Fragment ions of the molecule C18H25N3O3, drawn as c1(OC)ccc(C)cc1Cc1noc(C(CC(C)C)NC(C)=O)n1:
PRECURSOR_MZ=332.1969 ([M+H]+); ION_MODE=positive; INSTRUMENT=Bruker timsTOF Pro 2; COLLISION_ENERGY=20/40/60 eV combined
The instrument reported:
77.0396 ... 0.11 <C6H5+>; 79.0554 ... 0.13 <C6H7+>; 86.0974 ... 0.18 <C5H12N+>; 103.0551 ... 0.12 <C8H7+>
105.0706 ... 0.66 <C8H9+>; 135.0813 ... 1.00 <C9H11O+>; 146.0844 ... 0.15 <C9H10N2+>; 147.0700 ... 0.10
162.0802 ... 0.24 <C9H10N2O+>; 177.1031 ... 0.68 <C10H13N2O+>; 273.1606 ... 0.16 <C16H21N2O2+>; 332.1978 ... 0.11 <C18H26N3O3+>
Ion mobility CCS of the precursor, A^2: 180.3
